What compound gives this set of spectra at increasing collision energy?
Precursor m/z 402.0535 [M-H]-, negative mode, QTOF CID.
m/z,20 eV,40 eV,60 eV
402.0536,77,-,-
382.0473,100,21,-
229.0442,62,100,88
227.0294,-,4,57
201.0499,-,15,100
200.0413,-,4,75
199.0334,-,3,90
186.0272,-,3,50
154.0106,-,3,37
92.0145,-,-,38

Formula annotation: C19H12F3N3O2S. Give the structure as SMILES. Cc1nc(-c2ccco2)nc2sc(C(=O)Nc3ccc(F)c(F)c3F)c(C)c12.
